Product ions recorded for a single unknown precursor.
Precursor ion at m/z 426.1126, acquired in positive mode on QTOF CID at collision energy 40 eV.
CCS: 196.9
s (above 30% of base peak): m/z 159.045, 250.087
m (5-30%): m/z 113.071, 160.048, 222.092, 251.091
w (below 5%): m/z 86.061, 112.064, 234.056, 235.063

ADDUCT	[M+H]+
FORMULA	C21H19N3O5S
SMILES	Cc1noc(NS(=O)(=O)c2ccc(NC(=O)c3oc4ccccc4c3C)cc2)c1C
